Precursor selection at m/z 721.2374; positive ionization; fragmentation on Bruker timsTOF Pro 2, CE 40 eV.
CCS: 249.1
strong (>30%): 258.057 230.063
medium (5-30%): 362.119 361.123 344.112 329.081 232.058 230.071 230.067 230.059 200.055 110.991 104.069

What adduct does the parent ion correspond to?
[2M+H]+
Suggest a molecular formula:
C18H20N2O4S
Assign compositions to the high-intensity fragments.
104.069 C4H10NO2+
Enter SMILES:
CC(CNC(=O)C(Cc1ccccc1)NC(=O)c1cccs1)C(=O)O
